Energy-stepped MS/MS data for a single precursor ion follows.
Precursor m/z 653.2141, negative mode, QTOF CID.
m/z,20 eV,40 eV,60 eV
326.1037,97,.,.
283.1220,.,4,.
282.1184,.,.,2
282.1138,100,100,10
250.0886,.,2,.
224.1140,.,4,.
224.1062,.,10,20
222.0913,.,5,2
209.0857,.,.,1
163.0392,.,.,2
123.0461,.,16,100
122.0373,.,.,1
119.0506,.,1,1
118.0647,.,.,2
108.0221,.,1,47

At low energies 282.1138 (C17H16NO3-) dominates the spectrum; 123.0461 (C7H7O2-) does so at high energies.
adduct: [2M-H]-
fragments: 326.1037 C18H16NO5-, 282.1138 C17H16NO3-, 224.1062 C15H14NO-, 123.0461 C7H7O2-, 108.0221 C6H4O2-
formula: C18H17NO5
smiles: COc1ccccc1OCC(=O)N1CC(C(=O)O)c2ccccc21
